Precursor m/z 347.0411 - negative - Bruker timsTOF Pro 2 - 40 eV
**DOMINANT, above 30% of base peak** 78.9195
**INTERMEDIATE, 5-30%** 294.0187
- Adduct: [M-H]-
- State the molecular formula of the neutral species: C16H17BrN2O2
- Proposed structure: CC(C)OCc1cccc(NC(=O)c2ncccc2Br)c1
- What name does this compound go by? 3-bromo-N-{3-[(propan-2-yloxy)methyl]phenyl}pyridine-2-carboxamide
